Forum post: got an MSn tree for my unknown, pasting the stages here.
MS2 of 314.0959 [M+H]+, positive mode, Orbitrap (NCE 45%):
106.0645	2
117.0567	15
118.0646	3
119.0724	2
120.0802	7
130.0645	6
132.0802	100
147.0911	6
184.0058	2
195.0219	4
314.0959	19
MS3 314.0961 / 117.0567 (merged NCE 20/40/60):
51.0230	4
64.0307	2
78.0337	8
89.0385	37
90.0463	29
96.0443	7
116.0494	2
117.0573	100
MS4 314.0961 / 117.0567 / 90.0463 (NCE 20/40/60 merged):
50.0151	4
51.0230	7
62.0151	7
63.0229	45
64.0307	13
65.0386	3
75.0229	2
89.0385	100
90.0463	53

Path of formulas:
C16H16N3O2S+, minus C8H9N2O2S gives C8H7N+, minus CHN gives C7H6+
Elemental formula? C16H15N3O2S. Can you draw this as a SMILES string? O=S1(=O)N=C(N2CCC(c3ccccn3)C2)c2ccccc21.
